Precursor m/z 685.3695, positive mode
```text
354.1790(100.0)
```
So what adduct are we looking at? [2M+Na]+. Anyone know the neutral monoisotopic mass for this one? 331.1896. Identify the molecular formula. C18H25N3O3. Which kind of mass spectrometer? Bruker timsTOF Pro 2. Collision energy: 40 eV. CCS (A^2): 254.1.
